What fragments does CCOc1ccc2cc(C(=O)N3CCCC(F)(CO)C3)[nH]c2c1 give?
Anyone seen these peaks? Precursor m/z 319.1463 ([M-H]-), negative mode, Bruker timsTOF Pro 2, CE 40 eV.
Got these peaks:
270.101 100 C15H14N2O3-
131.038 58 C8H5NO-
224.097 21 C11H13FN2O2-
269.094 8 C15H13N2O3-
240.090 7 C14H12N2O2-
144.045 5 C9H6NO-
253.098 5 C15H13N2O2-
252.091 3 C12H13FN2O3-
